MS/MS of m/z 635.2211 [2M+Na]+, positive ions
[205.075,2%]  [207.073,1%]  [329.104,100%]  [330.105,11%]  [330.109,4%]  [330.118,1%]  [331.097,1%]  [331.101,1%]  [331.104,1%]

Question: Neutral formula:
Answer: C14H18N4O2S
Question: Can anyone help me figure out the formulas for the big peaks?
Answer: 329.104 C14H18N4NaO2S+
Question: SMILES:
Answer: Cc1nc2c(s1)CCCC2CNC(=O)Nc1nocc1C
Question: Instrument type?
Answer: Bruker timsTOF Pro 2
Question: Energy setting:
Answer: 20 eV
Question: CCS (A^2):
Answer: 257.3
